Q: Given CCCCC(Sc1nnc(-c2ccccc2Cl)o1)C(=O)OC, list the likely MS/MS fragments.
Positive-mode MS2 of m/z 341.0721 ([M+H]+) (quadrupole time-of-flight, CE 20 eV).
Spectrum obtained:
69.0709 48
97.0652 44
129.0914 75
138.9952 41
153.0220 22
169.9831 21
179.0012 122
212.9891 374
249.0794 999
341.0726 354
